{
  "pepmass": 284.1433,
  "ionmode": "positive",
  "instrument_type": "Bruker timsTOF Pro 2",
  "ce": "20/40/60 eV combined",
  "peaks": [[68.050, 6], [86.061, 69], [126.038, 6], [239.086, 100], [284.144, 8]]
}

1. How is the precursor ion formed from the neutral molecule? [M+H]+
2. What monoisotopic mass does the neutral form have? 283.1354
3. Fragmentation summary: 239.086 C11H15N2O2S+, 126.038 C6H8NS+, 86.061 C4H8NO+, 68.050 C4H6N+
4. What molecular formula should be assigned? C13H21N3O2S
5. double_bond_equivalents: 5
6. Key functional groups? amide; alcohol; secondary amine; tertiary amine; pyrrolidine; thiophene
7. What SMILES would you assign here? CN(C)C(CNC(=O)C1CC(O)CN1)c1cccs1
